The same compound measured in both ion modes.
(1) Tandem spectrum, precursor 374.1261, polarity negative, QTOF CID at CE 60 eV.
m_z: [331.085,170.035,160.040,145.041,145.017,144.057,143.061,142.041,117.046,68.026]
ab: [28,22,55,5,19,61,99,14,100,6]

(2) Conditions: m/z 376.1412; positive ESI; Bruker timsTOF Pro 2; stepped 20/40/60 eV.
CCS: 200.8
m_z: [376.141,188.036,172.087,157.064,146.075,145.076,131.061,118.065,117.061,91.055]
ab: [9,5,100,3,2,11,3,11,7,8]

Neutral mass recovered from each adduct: 375.1334 from 374.1261 as [M-H]-; 375.1339 from 376.1412 as [M+H]+.
Question: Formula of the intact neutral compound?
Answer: C20H17N5O3
Question: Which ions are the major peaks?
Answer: from the [M-H]- precursor, 331.085 C18H11N4O3-; 160.040 C9H6NO2-; 144.057 C8H6N3-; 143.061 C9H7N2-; 142.041 C8H4N3-
Question: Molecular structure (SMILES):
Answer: CC(NC(=O)c1ccc2c(c1)C(=O)N(C)C2=O)c1ccc(-n2cncn2)cc1
